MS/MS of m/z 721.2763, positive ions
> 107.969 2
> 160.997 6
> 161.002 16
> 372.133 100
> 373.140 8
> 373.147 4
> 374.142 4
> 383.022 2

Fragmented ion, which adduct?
[2M+Na]+
Enter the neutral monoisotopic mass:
349.1438
Formula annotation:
C17H20FN3O4
Best-matching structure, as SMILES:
CC(C)c1noc(C2(NC(=O)c3cccc(F)c3O)CCOCC2)n1
Compound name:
3-fluoro-2-hydroxy-N-{4-[3-(propan-2-yl)-1,2,4-oxadiazol-5-yl]oxan-4-yl}benzamide
Which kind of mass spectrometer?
Bruker timsTOF Pro 2
Collision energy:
40 eV
CCS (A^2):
261.1
